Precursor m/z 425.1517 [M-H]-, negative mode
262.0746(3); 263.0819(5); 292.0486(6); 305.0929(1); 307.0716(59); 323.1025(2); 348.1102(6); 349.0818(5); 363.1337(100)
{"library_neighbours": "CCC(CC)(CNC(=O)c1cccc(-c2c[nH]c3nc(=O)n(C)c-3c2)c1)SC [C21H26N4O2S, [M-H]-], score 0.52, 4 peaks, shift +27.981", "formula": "C23H23FN2O5", "rdbe": "13", "smiles": "CC(C)(C)OC(=O)c1ccc(F)c(NC(=O)c2cn(C(C)=O)c3ccc(OC)cc23)c1", "name": "CBP/p300-IN-1", "instrument": "Orbitrap ID-X", "collision_energy": "NCE 30"}
